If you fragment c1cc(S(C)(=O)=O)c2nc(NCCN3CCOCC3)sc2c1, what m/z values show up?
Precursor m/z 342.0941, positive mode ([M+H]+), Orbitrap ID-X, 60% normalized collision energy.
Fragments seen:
pk 42.034 6, pk 70.065 25, pk 84.081 10, pk 86.096 3, pk 114.091 100, pk 175.033 4, pk 176.040 28, pk 207.005 3, pk 255.026 34
